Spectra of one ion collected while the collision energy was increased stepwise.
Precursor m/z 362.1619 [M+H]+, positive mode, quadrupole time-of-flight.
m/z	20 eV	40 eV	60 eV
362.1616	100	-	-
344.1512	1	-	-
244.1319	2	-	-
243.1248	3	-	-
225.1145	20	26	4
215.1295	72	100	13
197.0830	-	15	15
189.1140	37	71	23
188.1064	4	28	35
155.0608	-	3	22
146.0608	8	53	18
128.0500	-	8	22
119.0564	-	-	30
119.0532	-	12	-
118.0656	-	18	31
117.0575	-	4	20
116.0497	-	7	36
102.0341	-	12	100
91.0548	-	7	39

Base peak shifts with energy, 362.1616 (C20H20N5O2+) first, then 102.0341 (C7H4N+) at the top of the ramp.
FRAGMENTS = 225.1145 C13H13N4+; 215.1295 C12H15N4+; 197.0830 C11H9N4+; 189.1140 C10H13N4+; 155.0608 C10H7N2+; 146.0608 C9H8NO+; 128.0500 C9H6N+; 118.0656 C8H8N+
FORMULA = C20H19N5O2
SMILES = CCc1n[nH]c(-c2ccccc2NC(=O)C(C)Oc2ccc(C#N)cc2)n1
NAME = 2-(4-cyanophenoxy)-N-[2-(3-ethyl-1H-1,2,4-triazol-5-yl)phenyl]propanamide
